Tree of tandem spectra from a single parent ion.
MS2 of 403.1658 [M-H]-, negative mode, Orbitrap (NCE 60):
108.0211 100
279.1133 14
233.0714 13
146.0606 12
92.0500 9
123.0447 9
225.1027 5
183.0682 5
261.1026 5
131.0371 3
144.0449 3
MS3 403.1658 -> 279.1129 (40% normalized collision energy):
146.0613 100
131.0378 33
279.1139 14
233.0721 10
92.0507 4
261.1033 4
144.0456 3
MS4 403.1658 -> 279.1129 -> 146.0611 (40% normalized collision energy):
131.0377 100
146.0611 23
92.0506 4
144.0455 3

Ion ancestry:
C24H23N2O4- -(C7H8O2)-> C17H15N2O2- -(C8H7NO)-> C9H8NO-
- Elemental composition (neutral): C24H24N2O4
- Tentative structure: COc1ccc(OC(C)C(=O)Nc2ccccc2C(=O)NCc2ccccc2)cc1
